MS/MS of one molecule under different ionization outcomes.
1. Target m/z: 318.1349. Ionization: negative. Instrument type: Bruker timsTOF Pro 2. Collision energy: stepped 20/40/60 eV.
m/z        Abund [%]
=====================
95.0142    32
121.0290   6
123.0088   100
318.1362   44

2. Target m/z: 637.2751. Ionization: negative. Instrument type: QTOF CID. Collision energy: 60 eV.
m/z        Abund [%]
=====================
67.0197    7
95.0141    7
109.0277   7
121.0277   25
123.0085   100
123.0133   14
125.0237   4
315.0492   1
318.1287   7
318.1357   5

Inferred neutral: 319.1422 from 318.1349 as [M-H]-, 319.1412 from 637.2751 as [2M-H]-
What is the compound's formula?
C17H21NO5
What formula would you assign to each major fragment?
from the [M-H]- precursor, 123.0088 C6H3O3-; 121.0290 C7H5O2-; 95.0142 C5H3O2-
What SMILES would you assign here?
O=C(C1COc2ccc(O)cc2O1)N1CC(C2CCOCC2)C1
